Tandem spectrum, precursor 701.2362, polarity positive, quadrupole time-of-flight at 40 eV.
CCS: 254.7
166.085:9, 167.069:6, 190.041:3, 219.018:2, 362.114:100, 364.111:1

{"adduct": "[2M+Na]+", "formula": "C17H22ClNO4", "precursor_ion": "C34H44Cl2N2NaO8+", "fragments": "166.085 C7H13NNaO2+", "rdbe": "7", "name": "rac-2-(4-chlorophenyl)-2-{[(2R,3S)-2-ethyloxolan-3-yl]formamido}butanoic acid", "smiles": "CCC1OCCC1C(=O)NC(CC)(C(=O)O)c1ccc(Cl)cc1"}
